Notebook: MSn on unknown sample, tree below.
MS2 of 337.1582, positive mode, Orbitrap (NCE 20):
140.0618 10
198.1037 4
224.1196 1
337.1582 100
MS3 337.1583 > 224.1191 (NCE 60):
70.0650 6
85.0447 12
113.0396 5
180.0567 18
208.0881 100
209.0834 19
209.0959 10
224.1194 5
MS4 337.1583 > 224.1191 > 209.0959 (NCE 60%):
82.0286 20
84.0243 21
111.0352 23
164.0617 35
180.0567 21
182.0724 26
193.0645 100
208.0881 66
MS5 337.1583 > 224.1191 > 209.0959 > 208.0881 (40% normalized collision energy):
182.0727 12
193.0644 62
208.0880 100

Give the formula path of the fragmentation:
C15H19F2N6O+ -(C4H4FN3)-> C11H15FN3O+ -(CH3)-> C10H12FN3O+ -(H)-> C10H11FN3O+
{"adduct": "[M+H]+", "formula": "C15H18F2N6O", "smiles": "CC(C)c1nc(N2CCN(c3ncncc3F)CC2)[nH]c(=O)c1F"}
